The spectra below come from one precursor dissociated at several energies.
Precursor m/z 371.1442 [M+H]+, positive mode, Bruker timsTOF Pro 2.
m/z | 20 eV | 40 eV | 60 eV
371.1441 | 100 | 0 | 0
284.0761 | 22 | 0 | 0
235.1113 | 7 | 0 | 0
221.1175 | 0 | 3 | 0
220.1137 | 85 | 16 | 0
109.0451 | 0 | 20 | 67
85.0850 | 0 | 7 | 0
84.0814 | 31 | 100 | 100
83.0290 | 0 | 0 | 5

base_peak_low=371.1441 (C17H24FN2O4S+); base_peak_high=84.0814 (C5H10N+)
- Can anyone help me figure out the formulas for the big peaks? 284.0761 C13H15FNO3S+; 220.1137 C13H15FNO+; 109.0451 C7H6F+; 84.0814 C5H10N+
- Molecular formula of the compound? C17H23FN2O4S
- Annotated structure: O=C(Cc1cccc(F)c1)N1CCCC(S(=O)(=O)N2CCOCC2)C1
